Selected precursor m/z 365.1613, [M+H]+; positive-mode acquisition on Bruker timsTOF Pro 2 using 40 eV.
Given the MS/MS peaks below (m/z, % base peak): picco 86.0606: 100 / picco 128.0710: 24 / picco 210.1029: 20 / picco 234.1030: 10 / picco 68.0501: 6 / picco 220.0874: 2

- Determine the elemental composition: C20H20N4O3
- SMILES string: CC(=O)N1CC(O)CC1C(=O)Nc1ccccc1-c1nc2ccccc2[nH]1
